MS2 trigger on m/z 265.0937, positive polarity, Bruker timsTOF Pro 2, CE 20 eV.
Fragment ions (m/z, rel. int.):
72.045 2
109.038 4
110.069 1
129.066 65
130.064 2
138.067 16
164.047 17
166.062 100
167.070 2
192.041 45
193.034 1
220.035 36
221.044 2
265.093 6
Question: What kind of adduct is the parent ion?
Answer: [M+H]+
Question: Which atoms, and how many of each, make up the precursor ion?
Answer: C11H13N4O4+
Question: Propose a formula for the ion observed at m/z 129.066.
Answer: C5H9N2O2+
Question: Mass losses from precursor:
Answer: C2H7N (dimethylamine or ethylamine) to 220.035
Question: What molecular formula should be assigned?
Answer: C11H12N4O4
Question: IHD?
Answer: 8
Question: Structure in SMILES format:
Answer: CCNC(=O)C(=O)NCc1nc(-c2ccco2)no1
